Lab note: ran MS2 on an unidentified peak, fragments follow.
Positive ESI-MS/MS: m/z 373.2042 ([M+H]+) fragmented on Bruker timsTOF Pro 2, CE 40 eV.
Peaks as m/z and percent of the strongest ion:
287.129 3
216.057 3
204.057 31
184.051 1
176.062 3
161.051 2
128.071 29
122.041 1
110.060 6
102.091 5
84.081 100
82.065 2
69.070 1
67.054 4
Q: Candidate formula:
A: C20H25FN4O2
Q: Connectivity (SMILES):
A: O=C(Nc1cnn(-c2ccccc2F)c1)N1CCC(OC2CCCC2)CC1
